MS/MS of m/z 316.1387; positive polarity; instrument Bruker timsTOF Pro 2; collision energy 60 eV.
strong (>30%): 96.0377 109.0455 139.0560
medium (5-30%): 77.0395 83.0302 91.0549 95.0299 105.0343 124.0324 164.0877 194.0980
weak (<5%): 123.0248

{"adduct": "[M+H]+", "formula": "C15H22FNO3S", "smiles": "COc1cccc(CN2CCC(C)(C)S(=O)(=O)CC2)c1F", "name": "4-[(2-fluoro-3-methoxyphenyl)methyl]-7,7-dimethyl-1lambda6,4-thiazepane-1,1-dione"}
